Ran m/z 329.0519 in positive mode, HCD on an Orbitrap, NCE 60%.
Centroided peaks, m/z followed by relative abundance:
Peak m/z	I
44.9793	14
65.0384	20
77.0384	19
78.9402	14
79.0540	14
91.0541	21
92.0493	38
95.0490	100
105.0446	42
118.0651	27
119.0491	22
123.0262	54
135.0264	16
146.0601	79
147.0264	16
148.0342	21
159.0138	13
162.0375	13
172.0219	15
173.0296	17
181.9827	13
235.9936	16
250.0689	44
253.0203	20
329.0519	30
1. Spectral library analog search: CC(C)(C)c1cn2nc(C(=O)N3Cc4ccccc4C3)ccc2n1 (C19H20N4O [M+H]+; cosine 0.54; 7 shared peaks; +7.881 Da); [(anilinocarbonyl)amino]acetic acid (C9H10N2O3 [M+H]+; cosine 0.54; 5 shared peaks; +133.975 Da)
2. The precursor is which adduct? [M+H]+
3. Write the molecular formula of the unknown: C17H13ClN2OS
4. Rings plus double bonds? 12
5. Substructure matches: benzene ring; aryl chloride
6. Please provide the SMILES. Cc1ccc(Sc2cnn(-c3ccccc3)c(=O)c2Cl)cc1
